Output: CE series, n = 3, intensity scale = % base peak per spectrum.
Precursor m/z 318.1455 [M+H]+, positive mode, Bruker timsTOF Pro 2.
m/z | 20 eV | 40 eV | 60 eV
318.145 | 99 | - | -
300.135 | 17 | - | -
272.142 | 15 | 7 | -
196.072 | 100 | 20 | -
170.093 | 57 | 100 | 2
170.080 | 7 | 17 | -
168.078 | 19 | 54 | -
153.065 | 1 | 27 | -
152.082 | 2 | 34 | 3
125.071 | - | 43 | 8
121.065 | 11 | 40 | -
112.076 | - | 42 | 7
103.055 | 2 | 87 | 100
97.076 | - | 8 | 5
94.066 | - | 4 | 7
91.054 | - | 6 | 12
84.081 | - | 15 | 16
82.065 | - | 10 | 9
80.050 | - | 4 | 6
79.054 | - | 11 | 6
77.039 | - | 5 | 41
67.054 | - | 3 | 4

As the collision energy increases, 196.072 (C8H10N3O3+) gives way to 103.055 (C8H7+) as the dominant ion.
1. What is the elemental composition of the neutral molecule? C16H19N3O4
2. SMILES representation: O=C(C(O)Cc1ccccc1)N1CCC(c2n[nH]c(=O)o2)CC1
